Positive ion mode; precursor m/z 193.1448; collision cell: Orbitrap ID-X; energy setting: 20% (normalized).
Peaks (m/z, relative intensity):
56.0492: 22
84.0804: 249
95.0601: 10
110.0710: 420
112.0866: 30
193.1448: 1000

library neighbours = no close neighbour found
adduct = [M+H]+
formula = C10H16N4
name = 6-methyl-N-(piperidin-4-yl)pyrimidin-4-amine
smiles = Cc1cc(NC2CCNCC2)ncn1
